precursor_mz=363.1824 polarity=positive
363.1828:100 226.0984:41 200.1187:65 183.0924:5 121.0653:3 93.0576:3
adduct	[M+H]+
candidate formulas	C18H23FN4O3 (-0.8 ppm), C15H27ClF4N2O (+0.9 ppm), C21H22N4O2 (+2.3 ppm), C19H32Cl2O2 (-7.8 ppm), C13H29F2N2O5P (-8.5 ppm); 66 CHNOPSFCl formulas within 10 ppm
formula	C21H22N4O2
precursor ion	C21H23N4O2+
rdbe	13
groups	methoxy; urea; benzene ring; pyrazole
smiles	COc1ccccc1CNC(=O)Nc1c2c(nn1-c1ccccc1)CCC2
instrument	Bruker timsTOF Pro 2
collision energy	20 eV
ccs	187.6
